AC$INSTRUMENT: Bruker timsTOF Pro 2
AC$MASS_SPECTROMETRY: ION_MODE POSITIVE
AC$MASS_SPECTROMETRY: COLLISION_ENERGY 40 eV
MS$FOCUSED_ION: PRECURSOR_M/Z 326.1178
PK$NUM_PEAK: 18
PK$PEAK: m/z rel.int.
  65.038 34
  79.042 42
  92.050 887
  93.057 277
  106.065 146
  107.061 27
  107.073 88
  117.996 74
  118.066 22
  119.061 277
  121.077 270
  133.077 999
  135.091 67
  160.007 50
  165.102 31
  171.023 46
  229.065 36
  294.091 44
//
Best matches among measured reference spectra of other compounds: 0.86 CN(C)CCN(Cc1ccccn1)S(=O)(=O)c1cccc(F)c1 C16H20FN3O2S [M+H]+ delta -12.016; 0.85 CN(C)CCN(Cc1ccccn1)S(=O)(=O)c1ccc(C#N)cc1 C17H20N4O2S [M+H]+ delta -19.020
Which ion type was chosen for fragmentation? [M+H]+
Formula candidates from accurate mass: C22H15NO2 (+0.8 ppm), C11H20FN3O5S (-0.8 ppm), C14H19N3O4S (+2.8 ppm), C7H19F3N5O4P (-6.6 ppm); 56 CHNOPSFCl formulas within 10 ppm
Which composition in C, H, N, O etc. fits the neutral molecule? C14H19N3O4S
Product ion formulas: 133.077 C8H9N2+, 121.077 C7H9N2+, 119.061 C7H7N2+, 93.057 C6H7N+, 92.050 C6H6N+
Lost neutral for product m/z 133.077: C6H11NO4S
Index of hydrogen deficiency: 7
Which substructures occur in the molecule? methoxy; sulfonamide; pyridine
SMILES: COCCN(Cc1ccccn1)S(=O)(=O)c1c(C)noc1C
